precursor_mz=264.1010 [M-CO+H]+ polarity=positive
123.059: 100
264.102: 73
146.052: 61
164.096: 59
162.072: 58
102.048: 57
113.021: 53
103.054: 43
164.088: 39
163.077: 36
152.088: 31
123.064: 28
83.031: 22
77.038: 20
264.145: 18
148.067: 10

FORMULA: C13H13F4NO2
FRAGMENTS: 162.072 C10H9FN+, 123.059 C8H8F+, 113.021 C3H4F3O+
RDBE: 6
GROUPS: amide; benzene ring; trifluoromethyl; aryl fluoride
NAME: N-[2-(3-fluorophenyl)cyclopropyl]-2-(2,2,2-trifluoroethoxy)acetamide
SMILES: C(OCC(=O)NC1CC1c1cccc(F)c1)C(F)(F)F
INSTRUMENT: Bruker timsTOF Pro 2
COLLISION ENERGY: 20/40/60 eV combined
